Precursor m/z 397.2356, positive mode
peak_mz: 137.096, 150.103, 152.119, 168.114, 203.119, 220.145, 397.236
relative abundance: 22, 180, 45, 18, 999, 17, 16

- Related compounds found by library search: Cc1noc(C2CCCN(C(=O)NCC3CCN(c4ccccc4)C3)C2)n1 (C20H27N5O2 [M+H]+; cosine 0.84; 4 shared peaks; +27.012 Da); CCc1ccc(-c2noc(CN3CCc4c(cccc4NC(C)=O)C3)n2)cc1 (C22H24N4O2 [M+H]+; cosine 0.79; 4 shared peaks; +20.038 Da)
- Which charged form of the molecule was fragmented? [M+H]+
- So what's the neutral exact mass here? 396.2274
- Chemical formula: C21H28N6O2
- Which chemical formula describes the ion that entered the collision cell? C21H29N6O2+
- Key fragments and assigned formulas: 203.119 C12H15N2O+, 152.119 C8H14N3+, 150.103 C8H12N3+
- Proposed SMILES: CC1CCN(c2ccc(C(=O)NC3CCCN(c4ccnn4C)C3=O)cn2)CC1
- Instrument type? Bruker timsTOF Pro 2
- Collision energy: 40 eV
- Collision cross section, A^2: 212.7
